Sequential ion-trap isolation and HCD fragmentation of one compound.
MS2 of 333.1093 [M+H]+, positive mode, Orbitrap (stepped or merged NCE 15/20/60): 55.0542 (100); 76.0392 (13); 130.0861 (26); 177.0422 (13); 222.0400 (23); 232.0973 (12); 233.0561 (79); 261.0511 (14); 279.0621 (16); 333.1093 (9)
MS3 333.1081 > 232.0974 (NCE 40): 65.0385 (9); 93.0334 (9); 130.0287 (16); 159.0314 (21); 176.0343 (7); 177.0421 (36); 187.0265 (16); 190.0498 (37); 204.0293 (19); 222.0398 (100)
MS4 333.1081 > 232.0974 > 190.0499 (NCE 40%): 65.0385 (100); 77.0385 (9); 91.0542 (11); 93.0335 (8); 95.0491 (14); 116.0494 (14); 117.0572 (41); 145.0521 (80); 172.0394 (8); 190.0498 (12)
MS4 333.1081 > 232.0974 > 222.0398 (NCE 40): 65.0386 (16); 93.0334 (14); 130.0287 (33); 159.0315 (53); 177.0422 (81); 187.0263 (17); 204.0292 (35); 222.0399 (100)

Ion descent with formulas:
C16H17N2O6+ -(C3H3NO3)-> C13H14NO3+ -(C3H6)-> C10H8NO3+
formula	C16H16N2O6
class	Organic acids and derivatives > Carboxylic acids and derivatives > Amino acids, peptides, and analogues
name	Desidustat
smiles	O=C(O)CNC(=O)c1c(O)c2ccccc2n(OCC2CC2)c1=O
